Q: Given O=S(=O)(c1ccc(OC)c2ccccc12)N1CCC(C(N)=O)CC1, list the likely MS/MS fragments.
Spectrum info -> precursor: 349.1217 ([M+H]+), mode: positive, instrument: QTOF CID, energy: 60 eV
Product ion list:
#1 114.047(64.3%)
#2 117.070(10.5%)
#3 127.055(100.0%)
#4 130.042(24.5%)
#5 142.042(72.8%)
#6 145.066(72.4%)
#7 157.066(70.2%)
#8 173.061(58.1%)
Ion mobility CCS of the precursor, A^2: 174.8
